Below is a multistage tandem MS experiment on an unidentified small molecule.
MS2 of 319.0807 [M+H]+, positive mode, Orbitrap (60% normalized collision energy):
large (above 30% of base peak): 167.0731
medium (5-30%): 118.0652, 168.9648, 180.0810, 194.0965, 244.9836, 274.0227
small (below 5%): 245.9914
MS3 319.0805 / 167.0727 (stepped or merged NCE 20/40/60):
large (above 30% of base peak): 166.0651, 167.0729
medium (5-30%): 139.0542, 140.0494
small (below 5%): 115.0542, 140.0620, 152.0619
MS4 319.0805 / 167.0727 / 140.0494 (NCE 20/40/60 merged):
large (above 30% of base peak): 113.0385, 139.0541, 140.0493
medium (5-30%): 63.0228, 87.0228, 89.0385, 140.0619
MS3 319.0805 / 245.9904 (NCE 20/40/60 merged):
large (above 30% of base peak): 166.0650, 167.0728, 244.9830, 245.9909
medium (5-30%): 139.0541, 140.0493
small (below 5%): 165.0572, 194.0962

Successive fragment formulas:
C16H20BrN2+, minus C4H11BrN gives C12H9N+, minus C2H3 gives C10H6N+
C16H20BrN2+, minus C4H11N gives C12H9BrN+
Candidate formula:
C16H19BrN2
Which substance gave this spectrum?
Brompheniramine
Structure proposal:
CN(C)CCC(c1ccc(Br)cc1)c1ccccn1
